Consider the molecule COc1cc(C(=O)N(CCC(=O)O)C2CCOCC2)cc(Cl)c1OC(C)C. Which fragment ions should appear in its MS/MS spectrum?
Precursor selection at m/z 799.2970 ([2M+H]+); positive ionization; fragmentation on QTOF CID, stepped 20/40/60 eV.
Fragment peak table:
Large | 400.153 [C19H27ClNO6+], 185.000 [C8H6ClO3+], 227.047 [C11H12ClO3+]
